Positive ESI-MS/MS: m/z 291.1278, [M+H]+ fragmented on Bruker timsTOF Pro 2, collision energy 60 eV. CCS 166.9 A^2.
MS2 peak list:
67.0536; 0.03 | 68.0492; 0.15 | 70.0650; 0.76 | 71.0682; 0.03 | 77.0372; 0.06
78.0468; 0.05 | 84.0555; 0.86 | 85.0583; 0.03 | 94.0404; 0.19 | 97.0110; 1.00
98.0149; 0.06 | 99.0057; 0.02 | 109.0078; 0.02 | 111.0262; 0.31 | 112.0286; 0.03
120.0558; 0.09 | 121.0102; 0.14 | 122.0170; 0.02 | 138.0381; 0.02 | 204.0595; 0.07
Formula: C14H18N4OS
Smiles: C1NCCC1n1ccc(NC(=O)CCc2ccsc2)n1
